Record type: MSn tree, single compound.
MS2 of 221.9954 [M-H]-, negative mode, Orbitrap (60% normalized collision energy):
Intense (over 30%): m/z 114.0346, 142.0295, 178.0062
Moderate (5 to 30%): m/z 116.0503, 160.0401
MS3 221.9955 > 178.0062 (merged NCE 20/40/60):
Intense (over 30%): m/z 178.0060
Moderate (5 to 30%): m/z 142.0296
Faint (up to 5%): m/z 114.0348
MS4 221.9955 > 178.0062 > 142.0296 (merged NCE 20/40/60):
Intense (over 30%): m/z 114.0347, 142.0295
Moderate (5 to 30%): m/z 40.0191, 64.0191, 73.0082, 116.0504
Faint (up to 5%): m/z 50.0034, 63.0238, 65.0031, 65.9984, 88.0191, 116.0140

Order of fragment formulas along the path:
C10H5ClNO3- -(CO2)-> C9H5ClNO- -(ClH)-> C9H4NO-
Formula	C10H6ClNO3
Smiles	O=C(O)c1c[nH]c2ccc(Cl)cc2c1=O
